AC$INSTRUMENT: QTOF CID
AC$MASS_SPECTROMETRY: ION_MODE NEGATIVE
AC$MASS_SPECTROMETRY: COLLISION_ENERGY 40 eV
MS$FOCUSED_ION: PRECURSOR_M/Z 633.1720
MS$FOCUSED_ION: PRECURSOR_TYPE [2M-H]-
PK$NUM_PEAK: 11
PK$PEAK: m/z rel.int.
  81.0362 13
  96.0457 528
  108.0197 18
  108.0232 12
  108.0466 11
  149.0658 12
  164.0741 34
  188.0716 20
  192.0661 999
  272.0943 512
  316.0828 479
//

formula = C16H15NO6
smiles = o1c(CNC(=O)C2Oc3ccccc3OC2C)ccc1C(=O)O
